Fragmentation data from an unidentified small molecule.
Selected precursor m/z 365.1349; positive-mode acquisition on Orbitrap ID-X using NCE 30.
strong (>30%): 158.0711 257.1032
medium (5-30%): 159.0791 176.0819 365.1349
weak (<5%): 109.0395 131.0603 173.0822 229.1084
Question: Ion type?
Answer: [M+H]+
Question: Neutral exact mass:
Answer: 364.1284
Question: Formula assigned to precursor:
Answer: C18H17N6O3+
Question: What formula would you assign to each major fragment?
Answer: 229.1084 C12H13N4O+; 176.0819 C9H10N3O+; 173.0822 C9H9N4+; 159.0791 C9H9N3+; 158.0711 C9H8N3+
Question: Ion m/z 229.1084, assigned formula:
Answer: C12H13N4O+
Question: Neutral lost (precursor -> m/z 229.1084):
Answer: C6H4N2O2
Question: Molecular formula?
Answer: C18H16N6O3
Question: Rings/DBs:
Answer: 14
Question: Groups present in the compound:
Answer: amide; pyridine; furan; imidazole
Question: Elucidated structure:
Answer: O=C(CCc1nc(-c2ccco2)no1)NCc1ccnc(-n2ccnc2)c1
